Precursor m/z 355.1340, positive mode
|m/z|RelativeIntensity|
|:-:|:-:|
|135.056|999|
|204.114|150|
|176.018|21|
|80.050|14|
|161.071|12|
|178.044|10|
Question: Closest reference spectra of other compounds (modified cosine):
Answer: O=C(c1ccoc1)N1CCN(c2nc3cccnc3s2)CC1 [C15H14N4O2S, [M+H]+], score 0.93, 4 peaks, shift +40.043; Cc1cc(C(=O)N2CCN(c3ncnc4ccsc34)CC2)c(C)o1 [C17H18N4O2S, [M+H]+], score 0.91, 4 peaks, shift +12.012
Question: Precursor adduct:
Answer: [M+H]+
Question: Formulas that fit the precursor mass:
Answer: C17H18N6OS (+1.3 ppm), C12H13F3N10 (-2.7 ppm), C18H20F2O5 (-3.3 ppm), C18H23ClO5 (+9.4 ppm); 90 CHNOPSFCl formulas within 10 ppm
Question: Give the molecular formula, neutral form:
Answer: C17H18N6OS
Question: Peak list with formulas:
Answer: 204.114 C11H14N3O+, 135.056 C7H7N2O+
Question: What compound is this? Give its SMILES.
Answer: O=C(c1cnn2c1CCC2)N1CCN(c2ncnc3sccc23)CC1
Question: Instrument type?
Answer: Bruker timsTOF Pro 2
Question: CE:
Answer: 40 eV
Question: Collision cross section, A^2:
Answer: 187.5
